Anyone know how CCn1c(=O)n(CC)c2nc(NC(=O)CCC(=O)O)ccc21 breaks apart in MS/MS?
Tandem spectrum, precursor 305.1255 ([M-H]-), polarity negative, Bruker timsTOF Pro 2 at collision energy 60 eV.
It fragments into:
M (5-30%): 120.0202 159.0301 174.0186 | S (30-100%): 147.0320 161.0467 175.0260 176.0714 203.0575
Ion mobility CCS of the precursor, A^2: 179.8
